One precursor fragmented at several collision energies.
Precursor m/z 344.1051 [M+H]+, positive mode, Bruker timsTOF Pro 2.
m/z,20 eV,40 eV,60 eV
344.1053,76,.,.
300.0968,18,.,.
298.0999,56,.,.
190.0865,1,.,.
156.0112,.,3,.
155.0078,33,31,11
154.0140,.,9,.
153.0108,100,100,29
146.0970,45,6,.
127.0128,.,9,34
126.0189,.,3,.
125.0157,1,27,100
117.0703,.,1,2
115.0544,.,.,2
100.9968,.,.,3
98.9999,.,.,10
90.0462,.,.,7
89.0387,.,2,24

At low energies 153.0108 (C8H6ClO+) dominates the spectrum; 125.0157 (C7H6Cl+) does so at high energies.
Fragments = 298.0999 C18H17ClNO+, 153.0108 C8H6ClO+, 146.0970 C10H12N+, 125.0157 C7H6Cl+, 89.0387 C7H5+
Formula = C19H18ClNO3
Smiles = Cc1ccc(C(=O)N2CCC(C(=O)O)(c3ccccc3)C2)cc1Cl
